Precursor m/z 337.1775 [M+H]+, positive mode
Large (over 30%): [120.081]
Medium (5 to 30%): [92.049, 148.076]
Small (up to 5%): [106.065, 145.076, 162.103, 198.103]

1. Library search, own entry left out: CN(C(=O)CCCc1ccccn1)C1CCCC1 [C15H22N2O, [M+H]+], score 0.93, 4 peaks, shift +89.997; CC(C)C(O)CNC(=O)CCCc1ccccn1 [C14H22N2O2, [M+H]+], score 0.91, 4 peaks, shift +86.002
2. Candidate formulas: C15H29O6P (+0.1 ppm), C10H22ClFN10 (+0.2 ppm), C18H20N6O (+1.1 ppm), C15H21FN6O2 (-2.3 ppm), C17H24N2O5 (+5.1 ppm); 41 CHNOPSFCl formulas within 10 ppm
3. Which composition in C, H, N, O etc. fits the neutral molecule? C18H20N6O
4. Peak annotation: 148.076 C9H10NO+; 120.081 C8H10N+; 92.049 C6H6N+
5. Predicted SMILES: Cc1ccc(NC(=O)CCCc2ccccn2)cc1-n1nnnc1C
6. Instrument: Bruker timsTOF Pro 2
7. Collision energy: 40 eV
8. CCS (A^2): 185.8
